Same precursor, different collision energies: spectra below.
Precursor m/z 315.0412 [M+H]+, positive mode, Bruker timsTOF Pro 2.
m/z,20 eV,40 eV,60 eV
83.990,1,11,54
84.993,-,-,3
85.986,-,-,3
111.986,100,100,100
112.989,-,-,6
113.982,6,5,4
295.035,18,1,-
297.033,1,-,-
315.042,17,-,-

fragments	295.035 C13H9F2N2O2S+, 111.986 C4H2NOS+, 83.990 C3H2NS+
formula	C13H9F3N2O2S
name	4-(1,3-thiazole-4-carbonyl)-6-(trifluoromethyl)-3,4-dihydro-2H-1,4-benzoxazine
smiles	O=C(c1cscn1)N1CCOc2ccc(C(F)(F)F)cc21
